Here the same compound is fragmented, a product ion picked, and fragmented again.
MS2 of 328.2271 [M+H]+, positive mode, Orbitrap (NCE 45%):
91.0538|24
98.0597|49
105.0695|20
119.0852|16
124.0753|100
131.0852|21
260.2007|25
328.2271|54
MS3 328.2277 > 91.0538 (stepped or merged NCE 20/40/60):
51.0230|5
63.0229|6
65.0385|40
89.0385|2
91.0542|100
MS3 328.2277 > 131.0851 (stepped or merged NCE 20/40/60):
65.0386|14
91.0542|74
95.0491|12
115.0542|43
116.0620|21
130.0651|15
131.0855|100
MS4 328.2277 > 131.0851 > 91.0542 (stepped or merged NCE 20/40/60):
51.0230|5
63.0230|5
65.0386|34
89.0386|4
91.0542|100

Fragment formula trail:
C21H30NO2+ -(C14H23NO2)-> C7H7+
C21H30NO2+ -(C11H19NO2)-> C10H11+ -(C3H4)-> C7H7+
1. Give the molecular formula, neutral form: C21H29NO2
2. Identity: Norelgestromin
3. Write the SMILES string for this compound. C#CC1(O)CCC2C3CCC4=CC(=NO)CCC4C3CCC21CC
